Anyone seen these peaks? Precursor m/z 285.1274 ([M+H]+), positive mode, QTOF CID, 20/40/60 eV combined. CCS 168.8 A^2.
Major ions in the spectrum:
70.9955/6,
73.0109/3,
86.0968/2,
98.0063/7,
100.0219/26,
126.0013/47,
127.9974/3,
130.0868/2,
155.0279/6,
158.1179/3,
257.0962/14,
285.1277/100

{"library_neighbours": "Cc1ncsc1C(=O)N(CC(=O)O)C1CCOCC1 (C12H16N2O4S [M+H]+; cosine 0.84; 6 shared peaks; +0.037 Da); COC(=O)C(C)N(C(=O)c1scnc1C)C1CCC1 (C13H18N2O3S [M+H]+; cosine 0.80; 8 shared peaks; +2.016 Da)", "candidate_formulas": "C21H16O (0.0 ppm), C13H20N2O3S (+2.3 ppm), C9H19F2N4O2P (-4.4 ppm), C16H16F4 (+4.6 ppm), C13H20F4S (-7.3 ppm); 29 CHNOPSFCl formulas within 10 ppm", "formula": "C13H20N2O3S", "precursor_ion": "C13H21N2O3S+", "fragments": "257.0962 C11H17N2O3S+, 126.0013 C5H4NOS+, 100.0219 C4H6NS+", "smiles": "CCOC(=O)CN(CC(C)C)C(=O)c1scnc1C"}
